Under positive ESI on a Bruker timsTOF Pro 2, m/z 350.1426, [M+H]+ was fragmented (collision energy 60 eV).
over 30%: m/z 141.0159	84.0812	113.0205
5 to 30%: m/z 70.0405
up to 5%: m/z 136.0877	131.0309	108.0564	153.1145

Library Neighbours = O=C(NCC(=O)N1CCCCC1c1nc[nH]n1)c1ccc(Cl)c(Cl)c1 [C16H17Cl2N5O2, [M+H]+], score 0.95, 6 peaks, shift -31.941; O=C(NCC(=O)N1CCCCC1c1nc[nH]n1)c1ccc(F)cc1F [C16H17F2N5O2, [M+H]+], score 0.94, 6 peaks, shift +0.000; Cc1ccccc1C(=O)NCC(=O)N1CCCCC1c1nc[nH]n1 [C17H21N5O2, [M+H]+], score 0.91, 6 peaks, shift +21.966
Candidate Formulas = C16H17F2N5O2 (+0.8 ppm), C11H18ClF2N9 (+3.3 ppm), C8H22ClF2N9S (-6.4 ppm), C22H15N5 (+7.4 ppm), C15H25Cl2N3O2 (+8.4 ppm); 64 CHNOPSFCl formulas within 10 ppm
Formula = C16H17F2N5O2
Diagnostic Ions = 84.0812 = tetrahydropyridinium (piperidine type)
Rdbe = 10
Smiles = O=C(NCC(=O)N1CCCCC1c1nc[nH]n1)c1cc(F)cc(F)c1
